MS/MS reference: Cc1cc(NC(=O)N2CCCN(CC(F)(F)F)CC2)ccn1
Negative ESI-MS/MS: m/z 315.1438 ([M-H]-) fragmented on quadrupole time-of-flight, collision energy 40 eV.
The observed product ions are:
68.994 47 CF3-; 78.034 15 C5H4N-; 107.061 100 C6H7N2-; 133.041 63 C7H5N2O-; 315.149 43
Collision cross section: 193.7
